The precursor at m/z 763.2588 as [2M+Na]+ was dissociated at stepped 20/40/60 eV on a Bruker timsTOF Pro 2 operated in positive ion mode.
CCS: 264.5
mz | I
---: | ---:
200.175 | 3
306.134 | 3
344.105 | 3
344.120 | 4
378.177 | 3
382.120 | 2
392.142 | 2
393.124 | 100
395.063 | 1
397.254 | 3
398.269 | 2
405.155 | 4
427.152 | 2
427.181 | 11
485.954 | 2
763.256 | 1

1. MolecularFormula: C20H19FN2O4
